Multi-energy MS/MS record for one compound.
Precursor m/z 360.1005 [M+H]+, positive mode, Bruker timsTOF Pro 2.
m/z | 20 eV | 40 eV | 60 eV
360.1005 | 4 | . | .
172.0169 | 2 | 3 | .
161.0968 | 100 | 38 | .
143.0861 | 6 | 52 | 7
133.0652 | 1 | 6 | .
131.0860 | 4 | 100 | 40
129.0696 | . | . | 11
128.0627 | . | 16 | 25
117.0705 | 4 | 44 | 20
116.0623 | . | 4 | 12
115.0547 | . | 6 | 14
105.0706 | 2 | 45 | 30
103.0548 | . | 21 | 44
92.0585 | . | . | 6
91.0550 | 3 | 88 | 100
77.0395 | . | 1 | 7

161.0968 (C11H13O+) rules the low-energy spectrum, and 91.0550 (C7H7+) rules the high-energy one.
{"fragments": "161.0968 C11H13O+, 143.0861 C11H11+, 131.0860 C10H11+, 128.0627 C10H8+, 117.0705 C9H9+, 116.0623 C9H8+, 115.0547 C9H7+, 105.0706 C8H9+", "formula": "C19H18ClNO4", "smiles": "C(=O)(Nc1cc2c(cc1Cl)OCO2)C1(c2ccccc2)CCOCC1"}
